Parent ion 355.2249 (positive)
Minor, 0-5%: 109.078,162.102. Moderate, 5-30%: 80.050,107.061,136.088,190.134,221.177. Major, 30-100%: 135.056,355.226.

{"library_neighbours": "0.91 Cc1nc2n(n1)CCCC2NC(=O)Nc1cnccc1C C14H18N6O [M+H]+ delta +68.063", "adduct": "[M+H]+", "candidate_formulas": "C19H26N6O (+2.3 ppm), C15H31FN2O6 (+2.8 ppm), C20H31FO4 (-8.5 ppm); 34 CHNOPSFCl formulas within 10 ppm", "formula": "C19H26N6O", "fragments": "221.177 C12H21N4+; 136.088 C7H10N3+; 135.056 C7H7N2O+; 107.061 C6H7N2+; 80.050 C5H6N+", "rdbe": "10", "smiles": "CNc1ccc(C(=O)N(C)C2CCN(c3cc(C)nc(C)n3)CC2)cn1", "name": "N-[1-(2,6-dimethylpyrimidin-4-yl)piperidin-4-yl]-N-methyl-6-(methylamino)pyridine-3-carboxamide", "instrument": "Bruker timsTOF Pro 2", "collision_energy": "20/40/60 eV combined", "ccs": "196.7"}
